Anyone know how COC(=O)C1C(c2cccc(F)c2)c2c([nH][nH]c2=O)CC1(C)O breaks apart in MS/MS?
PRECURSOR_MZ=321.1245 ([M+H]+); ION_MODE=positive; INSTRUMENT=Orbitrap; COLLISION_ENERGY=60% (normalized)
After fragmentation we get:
strong (>30%): 171.0600 185.0625 188.0869 198.0709 215.0975 [C13H12FN2+] 228.0693 [C13H9FN2O+] 243.0921 [C14H12FN2O+]
